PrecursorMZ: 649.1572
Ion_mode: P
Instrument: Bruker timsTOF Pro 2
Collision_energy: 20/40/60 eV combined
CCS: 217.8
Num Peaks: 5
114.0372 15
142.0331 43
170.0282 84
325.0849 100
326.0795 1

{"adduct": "[2M+H]+", "formula": "C12H15F3N2O3S", "smiles": "O=c1sc(C)c(C)n1CC(=O)N1CCC(O)(C(F)(F)F)C1"}
